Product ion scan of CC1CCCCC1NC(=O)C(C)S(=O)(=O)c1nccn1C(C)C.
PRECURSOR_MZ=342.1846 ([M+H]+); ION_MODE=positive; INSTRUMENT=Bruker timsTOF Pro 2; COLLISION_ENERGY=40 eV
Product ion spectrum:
204.0445:20 187.0180:100 140.1440:7[C9H18N+] 123.0560:23 114.9966:19[C3H3N2OS+] 97.1019:13[C7H13+] 95.0246:6 69.0459:9[C3H5N2+]
